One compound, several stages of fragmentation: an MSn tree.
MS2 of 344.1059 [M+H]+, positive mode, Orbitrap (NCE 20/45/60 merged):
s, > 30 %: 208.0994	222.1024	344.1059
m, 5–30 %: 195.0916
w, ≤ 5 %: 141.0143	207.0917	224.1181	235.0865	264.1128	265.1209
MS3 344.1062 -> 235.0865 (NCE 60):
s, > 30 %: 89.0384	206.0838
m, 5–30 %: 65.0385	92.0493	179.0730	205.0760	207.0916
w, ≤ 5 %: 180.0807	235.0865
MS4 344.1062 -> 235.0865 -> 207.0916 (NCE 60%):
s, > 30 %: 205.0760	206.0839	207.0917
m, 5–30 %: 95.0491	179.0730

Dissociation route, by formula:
C17H18N3O3S+ -(C2H7NO2S)-> C15H11N2O+ -(CO)-> C14H11N2+
Q: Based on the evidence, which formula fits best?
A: C17H17N3O3S
Q: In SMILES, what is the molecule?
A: S(C)(=O)(=O)CC(=O)NCc1ccc(-n2cnc3ccccc32)cc1
